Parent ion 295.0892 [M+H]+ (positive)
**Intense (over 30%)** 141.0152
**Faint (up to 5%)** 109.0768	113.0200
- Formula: C14H12F2N2O3
- Neutral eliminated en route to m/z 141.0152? C7H10N2O2
- Which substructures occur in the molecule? amide, imide, benzene ring, aryl fluoride
- Structure, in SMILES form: O=C1CC(N(C(=O)c2ccc(F)c(F)c2)C2CC2)C(=O)N1
- State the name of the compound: N-cyclopropyl-N-(2,5-dioxopyrrolidin-3-yl)-3,4-difluorobenzamide
- MS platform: Bruker timsTOF Pro 2
- Energy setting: 20 eV
- CCS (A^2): 159.4
